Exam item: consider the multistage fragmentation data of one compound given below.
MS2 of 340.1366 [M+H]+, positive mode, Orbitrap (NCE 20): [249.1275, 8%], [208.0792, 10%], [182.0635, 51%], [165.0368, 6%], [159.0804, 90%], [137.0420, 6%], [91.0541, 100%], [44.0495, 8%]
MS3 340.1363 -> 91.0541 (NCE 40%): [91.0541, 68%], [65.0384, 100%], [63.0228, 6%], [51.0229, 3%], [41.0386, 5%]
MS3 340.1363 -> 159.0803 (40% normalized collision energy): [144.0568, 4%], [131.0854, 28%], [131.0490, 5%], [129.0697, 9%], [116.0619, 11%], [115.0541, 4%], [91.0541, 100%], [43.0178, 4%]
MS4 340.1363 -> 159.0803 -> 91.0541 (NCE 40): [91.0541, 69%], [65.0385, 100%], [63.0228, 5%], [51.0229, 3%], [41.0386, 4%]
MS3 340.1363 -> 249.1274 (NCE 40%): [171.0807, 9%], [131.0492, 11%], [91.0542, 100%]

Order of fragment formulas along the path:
C20H22NO2S+ -(C13H15NO2S)-> C7H7+
C20H22NO2S+ -(C9H11NOS)-> C11H11O+ -(C4H4O)-> C7H7+
Deduce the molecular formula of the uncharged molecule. C20H21NO2S. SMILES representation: CC(Cc1cc2ccccc2o1)NC(=O)CSCc1ccccc1.
